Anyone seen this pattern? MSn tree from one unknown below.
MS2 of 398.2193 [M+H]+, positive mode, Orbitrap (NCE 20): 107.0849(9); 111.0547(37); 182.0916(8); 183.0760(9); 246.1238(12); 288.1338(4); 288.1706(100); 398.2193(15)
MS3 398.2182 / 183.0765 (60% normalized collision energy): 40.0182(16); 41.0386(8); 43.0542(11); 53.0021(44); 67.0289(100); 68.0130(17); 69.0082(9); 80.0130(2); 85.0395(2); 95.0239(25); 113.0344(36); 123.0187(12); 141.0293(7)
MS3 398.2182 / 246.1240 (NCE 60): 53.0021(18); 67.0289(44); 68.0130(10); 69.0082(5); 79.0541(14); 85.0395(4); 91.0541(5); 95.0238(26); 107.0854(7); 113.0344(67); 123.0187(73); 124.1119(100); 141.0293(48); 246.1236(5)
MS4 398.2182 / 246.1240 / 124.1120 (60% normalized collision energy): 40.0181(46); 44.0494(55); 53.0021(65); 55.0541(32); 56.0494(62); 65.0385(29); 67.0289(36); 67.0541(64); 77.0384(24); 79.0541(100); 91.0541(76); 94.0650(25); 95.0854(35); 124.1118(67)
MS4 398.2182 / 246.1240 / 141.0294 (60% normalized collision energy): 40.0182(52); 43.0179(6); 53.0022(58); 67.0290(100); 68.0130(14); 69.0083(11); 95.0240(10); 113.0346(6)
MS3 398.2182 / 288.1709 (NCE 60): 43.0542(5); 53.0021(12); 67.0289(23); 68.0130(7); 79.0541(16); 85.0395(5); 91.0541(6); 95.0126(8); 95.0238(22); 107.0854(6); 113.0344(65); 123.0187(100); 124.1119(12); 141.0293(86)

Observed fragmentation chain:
C21H28N5O3+, minus C8H12N2O gives C13H16N3O2+, minus C5H2N2O2 gives C8H14N+
C21H28N5O3+, minus C5H6N2O gives C16H22N3O2+
formula	C21H27N5O3
smiles	Cc1cnc(OCC23CCCC2CN(C(=O)c2ccc(=O)n(C(C)C)n2)C3)nc1
